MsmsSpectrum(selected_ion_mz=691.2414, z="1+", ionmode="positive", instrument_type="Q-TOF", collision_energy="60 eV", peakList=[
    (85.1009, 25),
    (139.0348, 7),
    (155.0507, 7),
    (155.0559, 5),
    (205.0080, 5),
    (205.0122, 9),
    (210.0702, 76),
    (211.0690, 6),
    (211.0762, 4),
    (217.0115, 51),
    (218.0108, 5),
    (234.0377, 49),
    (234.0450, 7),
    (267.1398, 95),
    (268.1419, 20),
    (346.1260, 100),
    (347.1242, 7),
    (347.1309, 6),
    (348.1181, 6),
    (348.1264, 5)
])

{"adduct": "[2M+H]+", "formula": "C14H23N3O3S2", "groups": "amide; sulfonamide; thiazole", "smiles": "CC(C(=O)N1CCc2nc(NS(C)(=O)=O)sc2C1)C(C)(C)C"}
